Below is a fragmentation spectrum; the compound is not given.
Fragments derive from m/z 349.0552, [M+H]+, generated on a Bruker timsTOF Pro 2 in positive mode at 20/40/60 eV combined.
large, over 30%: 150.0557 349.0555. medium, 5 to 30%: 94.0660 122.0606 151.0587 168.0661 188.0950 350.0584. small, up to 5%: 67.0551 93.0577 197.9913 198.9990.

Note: [M+H]+ assumed; M = 349.0552 - 1.0073 = 348.0479 Da.
The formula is C16H17BrN2O2 (+1.7 ppm, RDBE 9).
Consistent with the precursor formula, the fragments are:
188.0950 C11H12N2O+, loss of C5H6BrO
150.0557 C8H8NO2+, loss of C8H10BrN
122.0606 C7H8NO+, loss of C9H10BrNO
94.0660 C6H8N+, loss of C10H10BrNO2
Substructure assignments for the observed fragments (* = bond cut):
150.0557 *C(=O)c1coc(CC2CC2)n1
122.0606 *c1coc(CC2CC2)n1
The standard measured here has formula C16H17BrN2O2 and structure Cc1cc(Br)ccc1N(C)C(=O)c1coc(CC2CC2)n1.
